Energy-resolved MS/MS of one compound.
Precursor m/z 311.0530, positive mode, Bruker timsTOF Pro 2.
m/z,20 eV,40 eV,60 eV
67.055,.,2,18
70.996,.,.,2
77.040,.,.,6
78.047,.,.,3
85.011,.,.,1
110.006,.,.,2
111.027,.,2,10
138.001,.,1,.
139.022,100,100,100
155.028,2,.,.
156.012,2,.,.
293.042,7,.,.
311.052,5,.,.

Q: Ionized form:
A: [M+H]+
Q: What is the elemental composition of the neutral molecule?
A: C13H14N2O3S2
Q: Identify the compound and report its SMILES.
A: Cc1cc(C(=O)NCc2nc(C(=O)O)c(C)s2)sc1C
